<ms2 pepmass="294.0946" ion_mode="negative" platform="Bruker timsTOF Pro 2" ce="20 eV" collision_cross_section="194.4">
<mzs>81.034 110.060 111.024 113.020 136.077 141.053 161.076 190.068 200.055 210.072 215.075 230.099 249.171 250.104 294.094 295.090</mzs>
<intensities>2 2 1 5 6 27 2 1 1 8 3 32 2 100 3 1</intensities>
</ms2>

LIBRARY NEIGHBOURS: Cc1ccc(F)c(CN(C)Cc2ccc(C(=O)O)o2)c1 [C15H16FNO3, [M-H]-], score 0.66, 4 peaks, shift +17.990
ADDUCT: [M-H]-
CANDIDATE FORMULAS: C12H20Cl2FN3 (+0.2 ppm), C15H15F2NO3 (-0.4 ppm), C8H15F2N7OS (-2.7 ppm); 33 CHNOPSFCl formulas within 10 ppm
FORMULA: C15H15F2NO3
FRAGMENTS: 250.104 C14H14F2NO-, 230.099 C14H13FNO-, 210.072 C14H9FN-, 141.053 C8H7F2-, 136.077 C8H10NO-
SMILES: o1c(CN(C)C(C)c2cc(F)ccc2F)ccc1C(=O)O
